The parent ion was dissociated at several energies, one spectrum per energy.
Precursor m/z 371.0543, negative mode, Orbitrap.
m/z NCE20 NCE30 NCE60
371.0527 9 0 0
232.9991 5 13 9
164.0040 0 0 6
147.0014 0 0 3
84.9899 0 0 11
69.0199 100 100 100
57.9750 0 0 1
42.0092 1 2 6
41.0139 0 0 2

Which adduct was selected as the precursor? [M-H]-. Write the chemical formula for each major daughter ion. 232.9991 C11H3F2N2S-. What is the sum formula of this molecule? C13H11F3N6O2S. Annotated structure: O=C(CCCn1cnnn1)Nc1nc2ccc(OC(F)(F)F)cc2s1.
